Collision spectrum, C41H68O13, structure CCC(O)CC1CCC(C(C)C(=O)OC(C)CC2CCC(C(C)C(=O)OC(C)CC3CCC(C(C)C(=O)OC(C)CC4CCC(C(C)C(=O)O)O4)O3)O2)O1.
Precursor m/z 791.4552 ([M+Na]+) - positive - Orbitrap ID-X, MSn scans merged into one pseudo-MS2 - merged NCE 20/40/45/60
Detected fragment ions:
207.0997, 53 <C10H16NaO3+>
221.1154, 13 <C11H18NaO3+>
225.1103, 58 <C10H18NaO4+>
239.1258, 100 <C11H20NaO4+>
347.2202, 3 <C19H32NaO4+>
391.2101, 61 <C20H32NaO6+>
405.2258, 22 <C21H34NaO6+>
409.2208, 30 <C20H34NaO7+>
423.2365, 49 <C21H36NaO7+>
575.3194, 4 <C30H48NaO9+>
607.3452, 5 <C31H52NaO10+>
791.4553, 56 <C41H68NaO13+>
